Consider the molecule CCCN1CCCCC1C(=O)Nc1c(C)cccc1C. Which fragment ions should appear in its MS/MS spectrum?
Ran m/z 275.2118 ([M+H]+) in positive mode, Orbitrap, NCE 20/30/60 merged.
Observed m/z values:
- strong (30-100%): 126.1273 [C8H16N+]
- medium (5-30%): 275.2117 [C17H27N2O+] 84.0805 [C5H10N+] 98.0962 [C6H12N+]
- weak (0-5%): 56.0493 [C3H6N+]
